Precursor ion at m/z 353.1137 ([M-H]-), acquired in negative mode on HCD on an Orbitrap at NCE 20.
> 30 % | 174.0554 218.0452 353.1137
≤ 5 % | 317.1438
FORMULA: C19H18N2O5
GROUPS: carboxylic acid; amide; lactam; methoxy; benzene ring
SMILES: COc1cccc(N2CC(C(=O)Nc3cccc(C(=O)O)c3)CC2=O)c1
